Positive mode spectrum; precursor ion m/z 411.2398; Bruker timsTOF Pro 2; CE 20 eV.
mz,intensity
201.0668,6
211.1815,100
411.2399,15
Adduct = [M+H]+
Neutral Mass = 410.2318
Formula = C23H30N4O3
Smiles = O=C(CCc1nc2ccccc2c(=O)[nH]1)N1CCC(C(=O)N2CCCCCC2)CC1
Name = 2-{3-[4-(azepane-1-carbonyl)piperidin-1-yl]-3-oxopropyl}-3,4-dihydroquinazolin-4-one
